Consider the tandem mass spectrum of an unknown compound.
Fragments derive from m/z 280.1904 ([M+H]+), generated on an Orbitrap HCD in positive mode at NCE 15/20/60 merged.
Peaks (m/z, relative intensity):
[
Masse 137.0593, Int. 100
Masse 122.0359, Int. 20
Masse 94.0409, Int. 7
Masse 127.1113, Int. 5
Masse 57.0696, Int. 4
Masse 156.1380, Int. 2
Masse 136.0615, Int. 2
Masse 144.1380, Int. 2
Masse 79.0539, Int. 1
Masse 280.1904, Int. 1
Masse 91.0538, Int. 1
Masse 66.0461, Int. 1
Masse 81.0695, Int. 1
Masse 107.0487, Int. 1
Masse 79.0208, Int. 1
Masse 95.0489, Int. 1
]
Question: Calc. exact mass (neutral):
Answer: 279.1834
Question: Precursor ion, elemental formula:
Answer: C16H26NO3+
Question: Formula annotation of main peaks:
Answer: 137.0593 C8H9O2+; 127.1113 C8H15O+; 122.0359 C7H6O2+; 94.0409 C6H6O+; 57.0696 C4H9+
Question: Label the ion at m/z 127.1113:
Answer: C8H15O+
Question: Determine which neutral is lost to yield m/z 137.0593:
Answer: C8H17NO
Question: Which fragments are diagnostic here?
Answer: 57.0696 = butyl cation
Question: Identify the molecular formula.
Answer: C16H25NO3
Question: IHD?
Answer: 5
Question: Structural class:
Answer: Benzenoids > Phenols
Question: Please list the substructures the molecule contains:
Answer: amide; phenol; methoxy; benzene ring
Question: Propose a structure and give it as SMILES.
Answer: CCCCCCCC(=O)NCc1ccc(O)c(OC)c1
Question: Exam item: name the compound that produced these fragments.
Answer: N-vanillyloctanamide
Question: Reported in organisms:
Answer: Capsicum annuum
